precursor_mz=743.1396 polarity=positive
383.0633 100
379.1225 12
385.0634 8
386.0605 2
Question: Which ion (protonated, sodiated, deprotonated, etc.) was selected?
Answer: [2M+Na]+
Question: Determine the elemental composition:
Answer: C18H14F2N2O2S
Question: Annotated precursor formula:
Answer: C36H28F4N4NaO4S2+
Question: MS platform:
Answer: Bruker timsTOF Pro 2
Question: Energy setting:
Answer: stepped 20/40/60 eV
Question: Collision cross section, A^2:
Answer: 254.0
